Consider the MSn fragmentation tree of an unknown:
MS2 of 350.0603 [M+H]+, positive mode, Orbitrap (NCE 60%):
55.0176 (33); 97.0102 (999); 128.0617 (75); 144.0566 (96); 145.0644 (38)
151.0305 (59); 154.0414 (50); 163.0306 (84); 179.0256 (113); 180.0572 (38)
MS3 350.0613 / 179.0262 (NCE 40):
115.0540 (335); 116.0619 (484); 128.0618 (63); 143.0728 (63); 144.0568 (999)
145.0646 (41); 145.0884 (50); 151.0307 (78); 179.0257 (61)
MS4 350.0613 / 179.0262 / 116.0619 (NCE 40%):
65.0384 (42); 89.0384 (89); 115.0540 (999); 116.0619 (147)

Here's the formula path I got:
C17H17ClNO3S+, minus C7H9NO2S gives C10H8ClO+, minus CClO gives C9H8+
- Suggest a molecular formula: C17H16ClNO3S
- SMILES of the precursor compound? O=C(O)C1CN(C(=O)Cc2ccsc2)CC1c1ccc(Cl)cc1
